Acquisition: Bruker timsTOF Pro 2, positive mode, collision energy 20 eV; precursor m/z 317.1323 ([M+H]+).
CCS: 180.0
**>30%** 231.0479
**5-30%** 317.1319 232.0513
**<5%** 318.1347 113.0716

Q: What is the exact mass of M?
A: 316.1245
Q: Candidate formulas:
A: C17H20N2O2S (+1.5 ppm), C8H21ClN6O5 (-3.7 ppm), C19H21ClO2 (+6.4 ppm), C12H26FO4PS (-7.3 ppm), C14H22Cl2N4 (+9.1 ppm); 52 CHNOPSFCl formulas within 10 ppm
Q: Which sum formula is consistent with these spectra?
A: C17H20N2O2S
Q: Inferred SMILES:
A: COc1ccc(-c2cc(C(=O)N3CCC(N)C3)sc2C)cc1
